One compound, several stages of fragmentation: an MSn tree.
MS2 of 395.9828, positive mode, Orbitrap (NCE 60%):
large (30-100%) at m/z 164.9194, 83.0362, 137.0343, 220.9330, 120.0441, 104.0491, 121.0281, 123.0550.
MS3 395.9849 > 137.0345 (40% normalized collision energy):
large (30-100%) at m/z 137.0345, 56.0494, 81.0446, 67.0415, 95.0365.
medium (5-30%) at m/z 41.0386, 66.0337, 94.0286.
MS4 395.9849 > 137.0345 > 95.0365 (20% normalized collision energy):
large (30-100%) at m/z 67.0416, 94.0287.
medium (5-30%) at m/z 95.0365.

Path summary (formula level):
C14H11IN3O3+ -(C8H6INO)-> C6H5N2O2+ -(CNO)-> C5H5NO+
Question: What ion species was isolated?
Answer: [M+H]+
Question: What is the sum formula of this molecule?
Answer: C14H10IN3O3
Question: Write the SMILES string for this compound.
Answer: N#Cc1ccccc1OCC(=O)NN=Cc1ccc(I)o1
Question: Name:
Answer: 2-(2-cyanophenoxy)-N'-[(5-iodo-2-furyl)methylene]acetohydrazide
